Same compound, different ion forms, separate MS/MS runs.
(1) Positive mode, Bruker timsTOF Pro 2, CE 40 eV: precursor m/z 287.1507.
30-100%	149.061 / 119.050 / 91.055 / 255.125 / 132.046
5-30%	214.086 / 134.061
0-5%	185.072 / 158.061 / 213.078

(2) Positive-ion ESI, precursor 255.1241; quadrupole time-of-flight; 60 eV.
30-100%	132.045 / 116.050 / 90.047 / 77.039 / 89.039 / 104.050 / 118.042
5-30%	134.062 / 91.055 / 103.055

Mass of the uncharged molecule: 286.1434 from 287.1507 as [M+H]+; 286.1430 from 255.1241 as [M+H-CH3OH]+.
Which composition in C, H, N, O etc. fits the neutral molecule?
C15H18N4O2
Give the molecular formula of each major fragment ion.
from the [M+H]+ precursor, 255.125 C14H15N4O+, 149.061 C9H9O2+, 132.046 C8H6NO+, 119.050 C8H7O+, 91.055 C7H7+
Annotation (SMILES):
COCc1ccccc1C(=O)Nc1nnc2n1CCCC2
